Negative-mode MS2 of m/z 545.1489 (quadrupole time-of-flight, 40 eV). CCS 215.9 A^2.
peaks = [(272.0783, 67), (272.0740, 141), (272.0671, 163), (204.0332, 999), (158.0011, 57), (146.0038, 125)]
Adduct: [2M-H]-
Neutral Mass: 273.0783
Formula: C10H15N3O4S
Rdbe: 5
Smiles: O=C(O)C1(CNS(=O)(=O)c2c[nH]cn2)CCCC1
